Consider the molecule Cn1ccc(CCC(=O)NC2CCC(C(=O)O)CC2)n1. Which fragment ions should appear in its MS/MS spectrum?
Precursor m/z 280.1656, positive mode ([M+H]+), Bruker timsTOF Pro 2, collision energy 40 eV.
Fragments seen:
S, 30-100%:
95.0610 [C5H7N2+], 109.0766 [C6H9N2+]
M, 5-30%:
81.0707 [C6H9+], 137.0714 [C7H9N2O+]
W, 0-5%:
136.0875 [C7H10N3+]
CCS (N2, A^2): 172.3
